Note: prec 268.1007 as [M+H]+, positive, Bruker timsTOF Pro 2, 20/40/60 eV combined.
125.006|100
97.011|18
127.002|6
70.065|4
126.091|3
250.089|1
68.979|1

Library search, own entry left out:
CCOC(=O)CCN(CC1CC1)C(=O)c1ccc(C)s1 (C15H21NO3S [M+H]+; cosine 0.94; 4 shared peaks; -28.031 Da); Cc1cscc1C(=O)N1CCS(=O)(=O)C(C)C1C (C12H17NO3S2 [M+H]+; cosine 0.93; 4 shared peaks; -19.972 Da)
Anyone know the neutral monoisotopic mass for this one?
267.0929
Molecular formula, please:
C13H17NO3S
Loss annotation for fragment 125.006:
C7H13NO2
Structural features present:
carboxylic acid, amide, thiophene
Structural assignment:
Cc1cscc1C(=O)N(CC(C)C(=O)O)C1CC1
